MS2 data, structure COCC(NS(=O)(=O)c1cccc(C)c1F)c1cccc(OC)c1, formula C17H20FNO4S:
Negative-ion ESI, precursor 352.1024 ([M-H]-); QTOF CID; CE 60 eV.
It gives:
"m/z","Intensity","annotation"
"64.970","4","HO2S-"
"89.040","50","C7H5-"
"109.046","100","C7H6F-"
"118.029","8",""
"180.081","3",""
"208.075","2",""
